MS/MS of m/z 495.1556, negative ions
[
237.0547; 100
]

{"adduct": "[M-H]-", "formula": "C29H24N2O6", "fragments": "237.0547 C15H9O3-", "class": "Phenylpropanoids and polyketides > Neoflavonoids", "groups": "carboxylic acid, amide, benzene ring, indole", "smiles": "CC(Oc1ccc2c(-c3ccccc3)cc(=O)oc2c1)C(=O)NC(Cc1c[nH]c2ccccc12)C(=O)O", "name": "EiM07-19711", "instrument": "Orbitrap ID-X", "collision_energy": "NCE 30%"}
